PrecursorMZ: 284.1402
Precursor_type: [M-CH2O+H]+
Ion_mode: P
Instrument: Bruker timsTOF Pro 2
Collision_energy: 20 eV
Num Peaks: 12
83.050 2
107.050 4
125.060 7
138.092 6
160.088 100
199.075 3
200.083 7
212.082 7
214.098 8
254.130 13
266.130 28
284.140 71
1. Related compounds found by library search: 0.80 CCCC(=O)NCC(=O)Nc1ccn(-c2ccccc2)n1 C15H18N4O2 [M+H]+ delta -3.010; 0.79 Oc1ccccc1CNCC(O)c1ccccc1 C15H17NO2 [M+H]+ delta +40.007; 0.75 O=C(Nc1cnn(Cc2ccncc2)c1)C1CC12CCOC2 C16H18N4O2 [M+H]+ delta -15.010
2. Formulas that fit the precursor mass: C14H20FN3O4 (-0.9 ppm), C14H26ClF2NS (-2.4 ppm), C15H24NO4P (-2.6 ppm), C17H19N3O3 (+2.7 ppm), C10H16FN9O2 (+7.6 ppm); 34 CHNOPSFCl formulas within 10 ppm
3. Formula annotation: C17H19N3O3
4. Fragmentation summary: 266.130 C16H16N3O+, 254.130 C15H16N3O+, 214.098 C12H12N3O+, 212.082 C12H10N3O+, 200.083 C11H10N3O+, 160.088 C9H10N3+, 125.060 C7H9O2+
5. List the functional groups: carboxylic acid, amide, benzene ring, pyrazole
6. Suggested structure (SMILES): Cc1nn(-c2ccccc2)cc1C(=O)NC1CCC(C(=O)O)C1
